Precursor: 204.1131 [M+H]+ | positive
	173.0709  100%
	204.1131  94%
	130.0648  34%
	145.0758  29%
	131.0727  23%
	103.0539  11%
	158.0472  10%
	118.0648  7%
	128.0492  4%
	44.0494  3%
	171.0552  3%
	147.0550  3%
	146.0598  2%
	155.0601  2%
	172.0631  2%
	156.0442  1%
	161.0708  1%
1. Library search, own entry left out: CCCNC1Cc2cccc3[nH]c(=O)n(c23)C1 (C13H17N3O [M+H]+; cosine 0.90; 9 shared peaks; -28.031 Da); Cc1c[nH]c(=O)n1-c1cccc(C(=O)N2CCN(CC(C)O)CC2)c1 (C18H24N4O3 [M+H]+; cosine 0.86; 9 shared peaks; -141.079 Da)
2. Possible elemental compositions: C11H13N3O (-0.2 ppm)
3. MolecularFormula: C11H13N3O
4. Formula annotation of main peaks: 173.0709 C10H9N2O+, 158.0472 C9H6N2O+, 145.0758 C9H9N2+, 44.0494 C2H6N+
5. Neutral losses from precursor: CH5N (methylamine) to 173.0709
6. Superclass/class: Organoheterocyclic compounds > Benzimidazoles
7. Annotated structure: CNC1Cc2cccc3[nH]c(=O)n(c23)C1
8. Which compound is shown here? Sumanirole
9. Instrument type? Orbitrap ID-X
10. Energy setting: stepped or merged NCE 20/45/60
